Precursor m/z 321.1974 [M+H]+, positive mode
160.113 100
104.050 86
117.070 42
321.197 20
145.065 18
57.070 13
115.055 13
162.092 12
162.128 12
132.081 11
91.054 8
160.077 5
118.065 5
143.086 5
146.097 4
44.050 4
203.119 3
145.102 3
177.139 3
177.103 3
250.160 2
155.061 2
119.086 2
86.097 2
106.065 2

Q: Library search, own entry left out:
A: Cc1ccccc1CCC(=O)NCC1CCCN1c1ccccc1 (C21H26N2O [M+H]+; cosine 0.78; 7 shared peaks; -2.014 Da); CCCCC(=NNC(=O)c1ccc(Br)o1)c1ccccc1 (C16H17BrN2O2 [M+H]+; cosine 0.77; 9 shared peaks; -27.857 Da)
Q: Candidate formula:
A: C21H24N2O
Q: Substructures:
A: amide; benzene ring
Q: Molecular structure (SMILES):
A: C(C(=NNC(=O)C1CC1c1ccccc1)c1ccccc1)C(C)C
Q: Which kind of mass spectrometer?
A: Orbitrap ID-X
Q: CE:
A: NCE 30%
